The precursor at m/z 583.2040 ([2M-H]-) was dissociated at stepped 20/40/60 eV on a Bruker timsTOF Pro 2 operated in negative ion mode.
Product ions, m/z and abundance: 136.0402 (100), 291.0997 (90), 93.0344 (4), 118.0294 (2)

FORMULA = C14H16N2O5
SMILES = NC(=O)c1ccc(OCC(=O)N2CCCC2C(=O)O)cc1
